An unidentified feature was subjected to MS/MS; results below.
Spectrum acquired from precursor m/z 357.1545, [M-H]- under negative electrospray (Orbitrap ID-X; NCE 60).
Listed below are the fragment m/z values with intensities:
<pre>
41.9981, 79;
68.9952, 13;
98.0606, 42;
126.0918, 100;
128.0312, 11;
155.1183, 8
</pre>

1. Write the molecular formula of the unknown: C16H21F3N4O2
2. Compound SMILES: CCNC(=O)C1(CNC(=O)NCc2cnccc2C(F)(F)F)CCC1
3. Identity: N-ethyl-1-{[({[4-(trifluoromethyl)pyridin-3-yl]methyl}carbamoyl)amino]methyl}cyclobutane-1-carboxamide
